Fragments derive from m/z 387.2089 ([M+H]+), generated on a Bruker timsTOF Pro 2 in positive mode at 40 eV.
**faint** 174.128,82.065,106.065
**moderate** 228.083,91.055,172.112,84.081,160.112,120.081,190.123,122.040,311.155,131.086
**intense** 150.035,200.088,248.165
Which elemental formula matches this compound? C22H27FN2O3
Which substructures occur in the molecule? amide; alcohol; tertiary amine; benzene ring; piperidine; aryl fluoride
Proposed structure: O=C(Nc1ccc(F)cc1)C(c1ccccc1)N1CCC(OCCCO)CC1
